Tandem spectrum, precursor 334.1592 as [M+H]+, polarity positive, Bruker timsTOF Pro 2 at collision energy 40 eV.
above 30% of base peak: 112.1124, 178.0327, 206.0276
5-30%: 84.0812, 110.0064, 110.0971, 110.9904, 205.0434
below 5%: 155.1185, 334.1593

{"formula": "C17H23N3O2S", "diagnostic_ions": "84.0812 = tetrahydropyridinium (piperidine type)", "rdbe": "8", "smiles": "C1CN(CC)CCC1NC(=O)Cc1nc(-c2ccsc2)oc1C"}
